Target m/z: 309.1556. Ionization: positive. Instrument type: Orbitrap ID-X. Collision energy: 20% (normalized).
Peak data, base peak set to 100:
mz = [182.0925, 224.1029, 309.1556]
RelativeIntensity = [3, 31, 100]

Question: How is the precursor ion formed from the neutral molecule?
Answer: [M+H]+
Question: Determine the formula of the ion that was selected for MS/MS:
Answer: C14H21N4O4+
Question: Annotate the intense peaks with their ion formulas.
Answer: 224.1029 C10H14N3O3+
Question: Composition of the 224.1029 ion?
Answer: C10H14N3O3+
Question: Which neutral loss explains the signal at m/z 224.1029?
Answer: C4H7NO
Question: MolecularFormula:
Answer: C14H20N4O4
Question: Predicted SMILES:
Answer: COc1cc(OC)nc(N2CCOC(C(=O)NC3CC3)C2)n1
